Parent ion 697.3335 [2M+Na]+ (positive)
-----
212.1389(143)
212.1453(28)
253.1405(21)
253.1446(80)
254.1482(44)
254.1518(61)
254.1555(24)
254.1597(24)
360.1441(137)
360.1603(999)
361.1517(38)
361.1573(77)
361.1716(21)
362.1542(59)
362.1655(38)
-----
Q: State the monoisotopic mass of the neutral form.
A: 337.1712
Q: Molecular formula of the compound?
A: C18H27NO3S
Q: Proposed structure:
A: CC(C)S(=O)(=O)CC(=O)NC1CCCCC1Cc1ccccc1
Q: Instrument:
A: Bruker timsTOF Pro 2
Q: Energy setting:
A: 60 eV
Q: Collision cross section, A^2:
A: 262.8
